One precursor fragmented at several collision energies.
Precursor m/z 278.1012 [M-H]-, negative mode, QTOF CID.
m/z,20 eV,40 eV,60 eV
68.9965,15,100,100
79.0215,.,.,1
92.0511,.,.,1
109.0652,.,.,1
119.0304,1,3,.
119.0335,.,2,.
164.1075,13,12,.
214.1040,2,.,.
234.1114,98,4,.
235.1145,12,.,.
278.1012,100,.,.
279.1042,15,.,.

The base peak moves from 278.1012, C12H15F3NO3-, at the lowest energy to 68.9965, CF3-, at the highest.
Q: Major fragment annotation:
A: 234.1114 C11H15F3NO-, 164.1075 C10H14NO-, 68.9965 CF3-
Q: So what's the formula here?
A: C12H16F3NO3
Q: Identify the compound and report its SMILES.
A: O=C(O)C1CC1C(=O)NC(C1CCCC1)C(F)(F)F
